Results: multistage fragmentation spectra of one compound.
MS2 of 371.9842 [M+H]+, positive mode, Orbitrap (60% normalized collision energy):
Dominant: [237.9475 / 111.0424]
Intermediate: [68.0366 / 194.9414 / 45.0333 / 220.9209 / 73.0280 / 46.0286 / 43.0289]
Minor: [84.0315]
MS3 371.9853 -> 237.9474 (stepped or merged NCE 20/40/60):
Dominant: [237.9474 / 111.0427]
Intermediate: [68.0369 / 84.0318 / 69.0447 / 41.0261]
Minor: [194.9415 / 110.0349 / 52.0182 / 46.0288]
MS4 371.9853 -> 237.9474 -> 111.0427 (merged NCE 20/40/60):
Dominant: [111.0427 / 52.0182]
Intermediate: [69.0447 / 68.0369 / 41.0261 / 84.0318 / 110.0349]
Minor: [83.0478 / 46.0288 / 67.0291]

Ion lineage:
C9H12FIN3O4+ -(C5H7FO3)-> C4H5IN3O+ -(I)-> C4H5N3O+
Formula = C9H11FIN3O4
Class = Pyrimidine nucleosides / Pyrimidine 2-deoxyribonucleosides
Name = Fiacitabine
Smiles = Nc1nc(=O)n(C2OC(CO)C(O)C2F)cc1I
